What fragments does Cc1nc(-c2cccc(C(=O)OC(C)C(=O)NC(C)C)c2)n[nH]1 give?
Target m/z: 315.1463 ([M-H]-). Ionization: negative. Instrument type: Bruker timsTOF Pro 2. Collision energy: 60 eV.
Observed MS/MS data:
114.0327:3 142.0415:7[C8H4N3-] 157.0645:67 158.0718:100[C9H8N3-] 183.0670:2
